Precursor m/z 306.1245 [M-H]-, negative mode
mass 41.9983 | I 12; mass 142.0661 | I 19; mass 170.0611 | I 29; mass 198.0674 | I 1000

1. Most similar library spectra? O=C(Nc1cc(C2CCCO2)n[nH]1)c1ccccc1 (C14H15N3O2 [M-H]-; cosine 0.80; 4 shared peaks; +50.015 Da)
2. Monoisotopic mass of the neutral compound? 307.1321
3. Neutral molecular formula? C18H17N3O2
4. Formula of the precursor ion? C18H16N3O2-
5. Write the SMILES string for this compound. Cc1cc(NNC(=O)OCc2ccccc2)c2ccccc2n1
6. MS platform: Orbitrap ID-X
7. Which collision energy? NCE 20
